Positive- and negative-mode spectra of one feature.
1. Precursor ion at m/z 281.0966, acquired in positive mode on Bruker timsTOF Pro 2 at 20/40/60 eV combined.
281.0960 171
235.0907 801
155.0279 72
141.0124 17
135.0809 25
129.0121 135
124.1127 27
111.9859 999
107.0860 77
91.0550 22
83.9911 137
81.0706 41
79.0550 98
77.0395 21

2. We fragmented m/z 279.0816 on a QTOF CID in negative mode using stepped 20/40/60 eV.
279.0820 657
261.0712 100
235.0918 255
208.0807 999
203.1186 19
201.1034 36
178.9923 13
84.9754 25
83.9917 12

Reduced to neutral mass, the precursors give 280.0893 from 281.0966 as [M+H]+; 280.0889 from 279.0816 as [M-H]-.
Proposed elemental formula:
C13H16N2O3S
Fragmentation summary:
from the [M-H]- precursor, 261.0712 C13H13N2O2S-; 235.0918 C12H15N2OS-; 208.0807 C11H14NOS-
Library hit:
1-(1,3-thiazole-4-carbonyl)-octahydro-1H-indole-2-carboxylic acid
Enter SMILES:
C1CCCC2C1CC(C(=O)O)N2C(=O)c1cscn1
